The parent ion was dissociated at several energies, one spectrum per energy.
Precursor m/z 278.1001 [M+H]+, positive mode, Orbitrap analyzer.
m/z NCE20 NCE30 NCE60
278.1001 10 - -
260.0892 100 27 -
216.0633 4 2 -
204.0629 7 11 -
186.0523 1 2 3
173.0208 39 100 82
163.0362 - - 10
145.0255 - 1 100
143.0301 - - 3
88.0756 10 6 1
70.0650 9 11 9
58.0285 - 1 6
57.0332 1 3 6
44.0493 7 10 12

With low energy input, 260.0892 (C12H13F3NO2+) is the prominent product ion; with high energy input, 145.0255 (C7H4F3+) is.
FORMULA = C12H14F3NO3
SMILES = CN(CC(O)CO)C(=O)c1ccc(C(F)F)c(F)c1
